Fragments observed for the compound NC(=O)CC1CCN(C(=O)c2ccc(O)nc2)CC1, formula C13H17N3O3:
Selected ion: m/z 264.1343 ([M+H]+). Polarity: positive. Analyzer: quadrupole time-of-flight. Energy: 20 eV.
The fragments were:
>30%: 264.1354 [C13H18N3O3+], 143.1183 [C7H15N2O+], 126.0918 [C7H12NO+], 122.0242 [C6H4NO2+]
5-30%: 125.1075 [C7H13N2+]
<5%: 94.0292 [C5H4NO+]
Ion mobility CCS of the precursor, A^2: 160.0
